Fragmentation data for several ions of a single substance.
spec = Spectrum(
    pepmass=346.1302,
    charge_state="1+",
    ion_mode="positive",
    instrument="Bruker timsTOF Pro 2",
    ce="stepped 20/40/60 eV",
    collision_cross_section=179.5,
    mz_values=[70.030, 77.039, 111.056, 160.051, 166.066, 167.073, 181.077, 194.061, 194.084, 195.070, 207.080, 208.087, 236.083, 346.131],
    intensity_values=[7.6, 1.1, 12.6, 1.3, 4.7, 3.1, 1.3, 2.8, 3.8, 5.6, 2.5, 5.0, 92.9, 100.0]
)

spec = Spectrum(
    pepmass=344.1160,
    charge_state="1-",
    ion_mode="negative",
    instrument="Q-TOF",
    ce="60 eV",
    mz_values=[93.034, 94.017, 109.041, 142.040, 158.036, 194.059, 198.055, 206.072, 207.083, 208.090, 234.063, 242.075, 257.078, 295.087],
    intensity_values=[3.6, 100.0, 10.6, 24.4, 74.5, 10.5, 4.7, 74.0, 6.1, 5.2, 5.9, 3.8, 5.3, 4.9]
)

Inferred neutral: 345.1229 from 346.1302 as [M+H]+; 345.1233 from 344.1160 as [M-H]-
- State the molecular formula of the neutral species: C19H15N5O2
- Identify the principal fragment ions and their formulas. from the [M+H]+ precursor, 236.083 C14H10N3O+; 208.087 C13H10N3+; 194.084 C13H10N2+; 111.056 C5H7N2O+
- Enter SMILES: COc1cc(C(=O)Nc2nc3ccccc3n2-c2ccccc2)ncn1
- Exam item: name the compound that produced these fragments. 6-methoxy-N-(1-phenyl-1H-1,3-benzodiazol-2-yl)pyrimidine-4-carboxamide
